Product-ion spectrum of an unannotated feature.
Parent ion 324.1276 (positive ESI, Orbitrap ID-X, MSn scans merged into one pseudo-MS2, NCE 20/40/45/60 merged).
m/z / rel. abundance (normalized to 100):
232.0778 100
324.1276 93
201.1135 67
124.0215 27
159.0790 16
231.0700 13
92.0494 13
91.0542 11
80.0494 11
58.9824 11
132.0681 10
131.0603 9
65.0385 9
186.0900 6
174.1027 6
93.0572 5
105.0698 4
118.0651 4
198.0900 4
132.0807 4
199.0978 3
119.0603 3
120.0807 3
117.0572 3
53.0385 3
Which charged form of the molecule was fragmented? [M+H]+. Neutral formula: C17H17N5S. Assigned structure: C(Sc1nnc2n1CCN2c1ccc(C)cc1)c1ccccn1.
